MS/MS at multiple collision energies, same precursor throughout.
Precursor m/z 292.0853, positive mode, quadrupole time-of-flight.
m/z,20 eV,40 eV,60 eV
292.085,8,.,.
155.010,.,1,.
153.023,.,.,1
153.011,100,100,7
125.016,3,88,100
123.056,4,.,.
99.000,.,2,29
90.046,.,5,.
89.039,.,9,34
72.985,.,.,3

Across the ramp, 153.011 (C8H6ClO+) is the base peak at the low end and 125.016 (C7H6Cl+) at the high end.
Anyone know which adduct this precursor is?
[M+H]+
Main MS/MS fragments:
153.011 C8H6ClO+, 125.016 C7H6Cl+, 89.039 C7H5+
Which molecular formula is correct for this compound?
C14H14ClN3O2
SMILES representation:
c1(C(=O)NCc2nnc(C3CC3)o2)cc(C)cc(Cl)c1
